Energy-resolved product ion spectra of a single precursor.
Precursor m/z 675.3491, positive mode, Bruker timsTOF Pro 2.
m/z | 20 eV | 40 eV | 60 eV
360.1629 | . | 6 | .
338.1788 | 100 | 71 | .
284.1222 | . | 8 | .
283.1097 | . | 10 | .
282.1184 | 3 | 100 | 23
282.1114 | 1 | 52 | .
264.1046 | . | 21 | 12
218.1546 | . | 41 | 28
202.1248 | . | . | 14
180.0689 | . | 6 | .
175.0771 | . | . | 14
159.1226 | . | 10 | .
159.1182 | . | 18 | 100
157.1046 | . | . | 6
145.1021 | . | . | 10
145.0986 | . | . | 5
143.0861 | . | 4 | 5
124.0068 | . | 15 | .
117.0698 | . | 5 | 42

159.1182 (C12H15+) becomes the base peak at high energy, while 338.1788 (C18H28NO3S+) holds that role at low energy.
Q: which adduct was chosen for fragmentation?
[2M+H]+
Which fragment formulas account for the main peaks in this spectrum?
338.1788 C18H28NO3S+; 264.1046 C14H18NO2S+; 218.1546 C14H20NO+; 202.1248 C10H20NOS+; 159.1182 C12H15+; 124.0068 C2H6NO3S+; 117.0698 C9H9+
Give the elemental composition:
C18H27NO3S
Deduced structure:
CC1(CNC(=O)CS(=O)(=O)C(C)(C)C)CCCc2ccccc21
Known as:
N-[(1-methyl-1,2,3,4-tetrahydronaphthalen-1-yl)methyl]-2-(2-methylpropane-2-sulfonyl)acetamide
